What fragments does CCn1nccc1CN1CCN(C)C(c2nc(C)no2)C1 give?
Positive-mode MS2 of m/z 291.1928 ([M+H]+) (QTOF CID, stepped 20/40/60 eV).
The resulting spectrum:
  81.045: 0.468 C4H5N2+
  97.077: 0.030 C5H9N2+
  98.084: 0.410 C5H10N2+
  109.077: 0.905 C6H9N2+
  111.092: 0.028 C6H11N2+
  207.162: 1.000 C11H19N4+
CCS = 165.8
